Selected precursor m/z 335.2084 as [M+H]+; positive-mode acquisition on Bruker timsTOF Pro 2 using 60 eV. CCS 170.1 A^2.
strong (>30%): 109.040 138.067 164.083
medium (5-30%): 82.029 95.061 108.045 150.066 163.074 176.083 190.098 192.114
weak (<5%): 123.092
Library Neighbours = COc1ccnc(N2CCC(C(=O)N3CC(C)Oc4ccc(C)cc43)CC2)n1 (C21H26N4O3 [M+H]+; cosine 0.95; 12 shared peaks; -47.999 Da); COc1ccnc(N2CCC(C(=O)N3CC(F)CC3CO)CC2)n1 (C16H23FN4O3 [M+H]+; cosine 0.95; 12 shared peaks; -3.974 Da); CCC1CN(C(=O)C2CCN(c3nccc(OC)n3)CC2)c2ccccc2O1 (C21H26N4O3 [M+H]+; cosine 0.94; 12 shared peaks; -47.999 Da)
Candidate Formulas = C17H26N4O3 (+1.9 ppm), C15H31N2O4P (-3.1 ppm), C14H30N4O3S (-8.2 ppm), C17H31FO3S (+10.0 ppm); 21 CHNOPSFCl formulas within 10 ppm
Formula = C17H26N4O3
Fragments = 164.083 C8H10N3O+, 138.067 C6H8N3O+, 109.040 C5H5N2O+
Smiles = COc1ccnc(N2CCC(C(=O)N(C)CC3CCOC3)CC2)n1
